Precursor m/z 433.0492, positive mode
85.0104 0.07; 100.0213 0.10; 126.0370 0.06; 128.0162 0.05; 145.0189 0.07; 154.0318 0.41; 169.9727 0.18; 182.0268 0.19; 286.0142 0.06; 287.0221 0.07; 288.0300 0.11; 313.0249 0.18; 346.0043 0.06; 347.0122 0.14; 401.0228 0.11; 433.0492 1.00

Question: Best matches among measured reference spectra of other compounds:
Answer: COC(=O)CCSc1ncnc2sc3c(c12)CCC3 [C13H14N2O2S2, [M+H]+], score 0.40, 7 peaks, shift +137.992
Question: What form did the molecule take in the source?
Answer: [M+H]+
Question: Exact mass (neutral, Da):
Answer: 432.0425
Question: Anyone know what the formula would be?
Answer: C17H15F3N2O4S2
Question: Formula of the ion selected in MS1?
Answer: C17H16F3N2O4S2+
Question: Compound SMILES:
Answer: C(C)(Sc1nc2c(c(=O)n1-c1ccc(OC(F)(F)F)cc1)SCC2)C(=O)OC
Question: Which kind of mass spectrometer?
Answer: Orbitrap ID-X
Question: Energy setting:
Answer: merged NCE 20/45/60
